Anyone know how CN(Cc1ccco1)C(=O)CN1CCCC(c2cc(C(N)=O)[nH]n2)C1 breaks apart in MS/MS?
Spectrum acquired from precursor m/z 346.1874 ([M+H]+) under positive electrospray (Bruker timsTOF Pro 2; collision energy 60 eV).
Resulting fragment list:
msms = [(81.035, 166), (91.055, 248), (118.066, 90), (134.097, 204), (135.093, 332), (147.056, 336), (190.098, 1000)]
